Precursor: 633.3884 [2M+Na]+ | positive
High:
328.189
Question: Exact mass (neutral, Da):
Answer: 305.1991
Question: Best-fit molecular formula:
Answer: C18H27NO3
Question: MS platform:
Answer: Bruker timsTOF Pro 2
Question: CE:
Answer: 20 eV
Question: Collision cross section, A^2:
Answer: 257.4
